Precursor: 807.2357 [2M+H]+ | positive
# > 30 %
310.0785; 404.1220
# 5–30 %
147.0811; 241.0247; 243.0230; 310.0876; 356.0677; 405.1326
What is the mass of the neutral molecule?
403.1144
Determine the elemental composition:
C20H16F3N3O3
Can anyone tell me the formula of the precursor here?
C40H33F6N6O6+
Does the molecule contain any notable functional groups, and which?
amide; phenol; benzene ring; pyrrolidine; trifluoromethyl
Structure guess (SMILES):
O=C(c1cccc(-c2noc(C(F)(F)F)n2)c1)N1CCCC1c1ccc(O)cc1
Instrument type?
Bruker timsTOF Pro 2
Collision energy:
40 eV
CCS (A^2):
250.1
